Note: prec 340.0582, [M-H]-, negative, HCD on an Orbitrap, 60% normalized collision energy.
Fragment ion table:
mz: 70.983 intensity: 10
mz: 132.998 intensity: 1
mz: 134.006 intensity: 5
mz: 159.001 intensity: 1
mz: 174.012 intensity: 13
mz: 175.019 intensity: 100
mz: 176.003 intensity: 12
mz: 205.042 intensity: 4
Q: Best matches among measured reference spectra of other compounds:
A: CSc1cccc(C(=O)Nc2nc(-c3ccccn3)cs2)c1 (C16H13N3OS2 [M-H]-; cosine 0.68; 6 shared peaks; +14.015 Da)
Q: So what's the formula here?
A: C17H15N3OS2
Q: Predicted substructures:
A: amide, thioether, benzene ring, pyridine, thiazole
Q: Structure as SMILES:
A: CCSc1ccc(C(=O)Nc2nc(-c3cccnc3)cs2)cc1
